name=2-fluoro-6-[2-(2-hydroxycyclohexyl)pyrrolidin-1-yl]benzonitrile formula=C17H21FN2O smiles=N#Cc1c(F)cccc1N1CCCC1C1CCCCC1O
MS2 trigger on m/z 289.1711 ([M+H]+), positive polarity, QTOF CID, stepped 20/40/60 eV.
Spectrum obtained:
289.1718 26
271.1616 100
203.0988 10
189.0832 93
175.0686 6
174.0680 5
172.0565 26
149.0519 37
147.0363 20
135.1177 6
122.0409 5
